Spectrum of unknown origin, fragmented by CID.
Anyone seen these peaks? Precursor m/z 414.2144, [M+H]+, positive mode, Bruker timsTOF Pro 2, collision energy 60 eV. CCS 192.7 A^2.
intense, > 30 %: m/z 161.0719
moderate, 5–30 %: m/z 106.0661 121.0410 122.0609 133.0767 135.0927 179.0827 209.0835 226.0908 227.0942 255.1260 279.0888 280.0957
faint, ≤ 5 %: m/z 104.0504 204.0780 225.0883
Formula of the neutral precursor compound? C21H27N5O4. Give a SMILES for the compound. CCOc1cccnc1C(=O)NCC1CCn2ncc(C(=O)N3CCOCC3)c2C1. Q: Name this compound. 3-ethoxy-N-{[3-(morpholine-4-carbonyl)-4H,5H,6H,7H-pyrazolo[1,5-a]pyridin-5-yl]methyl}pyridine-2-carboxamide.
